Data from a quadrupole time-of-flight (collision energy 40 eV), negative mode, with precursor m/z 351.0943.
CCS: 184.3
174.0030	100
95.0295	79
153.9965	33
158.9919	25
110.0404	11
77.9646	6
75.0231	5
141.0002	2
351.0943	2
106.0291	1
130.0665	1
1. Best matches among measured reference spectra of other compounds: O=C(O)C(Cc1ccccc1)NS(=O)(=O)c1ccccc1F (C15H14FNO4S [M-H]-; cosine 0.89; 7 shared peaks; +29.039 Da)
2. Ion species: [M-H]-
3. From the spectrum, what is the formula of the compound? C15H17FN4O3S
4. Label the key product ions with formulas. 174.0030 C6H5FNO2S-, 158.9919 C6H4FO2S-, 153.9965 C6H4NO2S-, 95.0295 C6H4F-, 77.9646 NO2S-, 75.0231 C6H3-
5. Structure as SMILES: Cn1nccc1C1NC(=O)CCC1NS(=O)(=O)c1ccccc1F
